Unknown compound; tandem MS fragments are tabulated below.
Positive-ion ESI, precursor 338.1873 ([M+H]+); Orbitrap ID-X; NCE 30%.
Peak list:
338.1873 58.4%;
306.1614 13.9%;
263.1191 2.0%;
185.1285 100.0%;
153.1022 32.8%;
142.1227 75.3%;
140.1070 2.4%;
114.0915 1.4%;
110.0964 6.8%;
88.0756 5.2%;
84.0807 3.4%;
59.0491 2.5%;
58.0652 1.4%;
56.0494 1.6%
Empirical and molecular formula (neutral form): C17H24FN3O3
Write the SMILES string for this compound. COCCN1CCC(NC(=O)C(=O)Nc2ccc(C)cc2F)CC1
